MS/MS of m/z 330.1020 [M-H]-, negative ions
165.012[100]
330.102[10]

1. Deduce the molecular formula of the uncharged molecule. C15H17N5O2S
2. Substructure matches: amide, thiophene, pyrazole, pyrimidine
3. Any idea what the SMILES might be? CCn1nccc1C(=O)NCCn1c(C)nc2sccc2c1=O
4. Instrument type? Orbitrap ID-X
5. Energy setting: NCE 15
